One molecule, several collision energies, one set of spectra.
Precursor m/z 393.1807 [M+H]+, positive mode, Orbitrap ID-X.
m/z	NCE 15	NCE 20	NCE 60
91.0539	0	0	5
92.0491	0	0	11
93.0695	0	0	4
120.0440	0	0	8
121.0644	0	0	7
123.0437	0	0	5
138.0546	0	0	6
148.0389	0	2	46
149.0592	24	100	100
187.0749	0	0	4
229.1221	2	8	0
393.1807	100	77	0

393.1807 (C23H25N2O4+) rules the low-energy spectrum, and 149.0592 (C9H9O2+) rules the high-energy one.
Fragments	149.0592 C9H9O2+, 148.0389 C8H6NO2+, 92.0491 C6H6N+
Formula	C23H24N2O4
Smiles	c12cc3c(cc1CN(C(=O)c1cccc(C(N)=O)c1)CC21CCCC1)OCCO3
